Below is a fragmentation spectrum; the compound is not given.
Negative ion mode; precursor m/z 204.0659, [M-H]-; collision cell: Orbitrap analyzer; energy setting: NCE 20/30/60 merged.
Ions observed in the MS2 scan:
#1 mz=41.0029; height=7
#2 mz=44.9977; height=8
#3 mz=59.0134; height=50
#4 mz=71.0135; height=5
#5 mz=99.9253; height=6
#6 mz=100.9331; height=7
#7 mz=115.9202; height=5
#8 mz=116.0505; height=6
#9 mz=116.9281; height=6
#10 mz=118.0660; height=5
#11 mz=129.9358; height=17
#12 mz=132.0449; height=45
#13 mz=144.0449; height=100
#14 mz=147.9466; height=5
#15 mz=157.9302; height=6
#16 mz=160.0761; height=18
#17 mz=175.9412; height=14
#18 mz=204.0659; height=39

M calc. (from [M-H]-): 204.0659 + 1.0073 = 205.0732 Da
Candidates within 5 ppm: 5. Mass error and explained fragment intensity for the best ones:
C6H12ClN5O +0.7 ppm, 2%
C5H12N5O2P +1.5 ppm, 73%
C6H11F4NO2 +2.9 ppm, 19%
C11H11NO3 -3.5 ppm, 79%
Given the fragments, C11H11NO3 is the most plausible formula (-3.5 ppm; RDBE 7).
Peak-by-peak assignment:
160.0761 C10H10NO-, loss of carbon dioxide (CO2)
144.0449 C9H6NO-, loss of acetic acid (C2H4O2)
132.0449 C8H6NO-, loss of C3H4O2
118.0660 C8H8N-, loss of C3H2O3
116.0505 C8H6N-, loss of C3H4O3
71.0135 C3H3O2-, loss of C8H7NO
59.0134 C2H3O2-, loss of C9H7NO; acetate or sugar cross-ring ion
44.9977 CHO2-, loss of C10H9NO
41.0029 C2HO-, loss of C9H9NO2
Annotation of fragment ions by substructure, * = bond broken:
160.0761 *CCC1C(=O)Nc2ccccc21
144.0449 *CC1C(=O)Nc2ccccc21
132.0449 *C1C(=O)Nc2ccccc21
71.0135 *CCC(=O)O
We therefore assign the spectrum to O=C(O)CCC1C(=O)Nc2ccccc21, a compound of formula C11H11NO3.
